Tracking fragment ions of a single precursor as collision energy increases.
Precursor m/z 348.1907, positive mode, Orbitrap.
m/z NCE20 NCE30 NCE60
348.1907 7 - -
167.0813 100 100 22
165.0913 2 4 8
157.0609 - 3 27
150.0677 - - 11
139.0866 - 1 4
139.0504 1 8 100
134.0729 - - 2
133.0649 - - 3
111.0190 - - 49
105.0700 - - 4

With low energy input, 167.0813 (C8H11N2O2+) is the prominent product ion; with high energy input, 139.0504 (C6H7N2O2+) is.
Adduct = [M+H]+
Fragments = 167.0813 C8H11N2O2+; 150.0677 C9H10O2+; 139.0504 C6H7N2O2+
Formula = C18H25N3O4
Smiles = CCOc1nn(CC)cc1C(=O)NCCc1ccc(OC)c(OC)c1
